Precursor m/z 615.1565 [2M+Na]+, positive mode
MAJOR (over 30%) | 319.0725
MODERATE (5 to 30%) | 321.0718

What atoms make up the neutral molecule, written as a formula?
C13H16N2O4S
Annotated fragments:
319.0725 C13H16N2NaO4S+
Which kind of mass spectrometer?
Bruker timsTOF Pro 2
Energy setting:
stepped 20/40/60 eV
Collision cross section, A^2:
227.0
